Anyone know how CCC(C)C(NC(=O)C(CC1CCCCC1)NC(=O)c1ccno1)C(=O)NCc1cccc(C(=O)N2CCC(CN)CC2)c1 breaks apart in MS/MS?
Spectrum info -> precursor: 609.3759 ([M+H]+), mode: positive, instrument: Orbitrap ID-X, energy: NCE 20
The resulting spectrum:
• [86.0964, 0.08]
• [248.1763, 1.00]
• [361.2607, 0.10]
• [609.3771, 0.03]
